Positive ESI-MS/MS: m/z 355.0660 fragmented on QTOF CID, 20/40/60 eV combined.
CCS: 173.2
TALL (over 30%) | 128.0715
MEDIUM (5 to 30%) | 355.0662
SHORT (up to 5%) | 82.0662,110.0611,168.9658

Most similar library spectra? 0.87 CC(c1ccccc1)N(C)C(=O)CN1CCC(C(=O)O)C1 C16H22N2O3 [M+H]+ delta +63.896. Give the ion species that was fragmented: [M+H]+. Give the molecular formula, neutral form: C15H19BrN2O3. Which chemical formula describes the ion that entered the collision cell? C15H20BrN2O3+. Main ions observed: 128.0715 C6H10NO2+, 110.0611 C6H8NO+. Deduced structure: CN(Cc1ccccc1Br)C(=O)CN1CCC(C(=O)O)C1.
